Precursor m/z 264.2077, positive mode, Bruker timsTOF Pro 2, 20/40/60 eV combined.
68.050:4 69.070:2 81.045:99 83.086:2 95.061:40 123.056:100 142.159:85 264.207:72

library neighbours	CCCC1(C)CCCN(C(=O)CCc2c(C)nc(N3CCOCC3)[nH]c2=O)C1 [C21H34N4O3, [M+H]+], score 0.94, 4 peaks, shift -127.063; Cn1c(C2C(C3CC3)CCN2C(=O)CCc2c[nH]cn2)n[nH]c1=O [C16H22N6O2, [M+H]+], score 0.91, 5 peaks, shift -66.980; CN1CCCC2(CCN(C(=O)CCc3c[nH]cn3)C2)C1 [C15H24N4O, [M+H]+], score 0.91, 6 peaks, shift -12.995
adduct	[M+H]+
candidate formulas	C12H26FN3O2 (-1.8 ppm), C15H25N3O (+2.5 ppm), C13H30NO2P (-3.8 ppm), C8H22FN9 (+8.4 ppm); 5 CHNOPSFCl formulas within 10 ppm
formula	C15H25N3O
name	3-(1H-imidazol-4-yl)-1-[4-(propan-2-yl)azepan-1-yl]propan-1-one
smiles	CC(C)C1CCCN(C(=O)CCc2c[nH]cn2)CC1
